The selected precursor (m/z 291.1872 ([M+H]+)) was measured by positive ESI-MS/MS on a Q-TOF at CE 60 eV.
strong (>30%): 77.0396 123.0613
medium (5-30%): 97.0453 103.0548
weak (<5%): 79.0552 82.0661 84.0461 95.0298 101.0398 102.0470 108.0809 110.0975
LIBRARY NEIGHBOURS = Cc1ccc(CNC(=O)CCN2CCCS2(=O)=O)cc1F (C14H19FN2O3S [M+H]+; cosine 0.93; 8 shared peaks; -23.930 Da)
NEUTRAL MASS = 290.1794
CANDIDATE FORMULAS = C17H23FN2O (+1.7 ppm), C15H28FO2P (-4.0 ppm), C12H23F5N2 (+6.1 ppm); 13 CHNOPSFCl formulas within 10 ppm
FORMULA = C17H23FN2O
FRAGMENTS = 123.0613 C8H8F+; 110.0975 C7H12N+; 108.0809 C7H10N+; 97.0453 C6H6F+
GROUPS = amide, secondary amine, benzene ring, piperidine, aryl fluoride
SMILES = Cc1cc(CNC(=O)C2CC2C2CCNCC2)ccc1F
